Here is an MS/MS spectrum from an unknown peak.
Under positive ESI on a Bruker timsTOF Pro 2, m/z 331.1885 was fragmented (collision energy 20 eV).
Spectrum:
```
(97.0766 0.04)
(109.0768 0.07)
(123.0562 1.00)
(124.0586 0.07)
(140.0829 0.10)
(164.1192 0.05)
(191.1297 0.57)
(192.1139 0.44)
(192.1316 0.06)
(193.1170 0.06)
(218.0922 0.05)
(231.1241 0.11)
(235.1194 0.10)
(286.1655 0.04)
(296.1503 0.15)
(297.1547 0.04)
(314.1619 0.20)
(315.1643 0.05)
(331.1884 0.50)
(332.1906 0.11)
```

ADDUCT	[M+H]+
FORMULA	C16H22N6O2
NAME	N-[2-(1-ethyl-1H-pyrazol-5-yl)-6-oxopiperidin-3-yl]-1,3-dimethyl-1H-pyrazole-5-carboxamide
SMILES	CCn1nccc1C1NC(=O)CCC1NC(=O)c1cc(C)nn1C
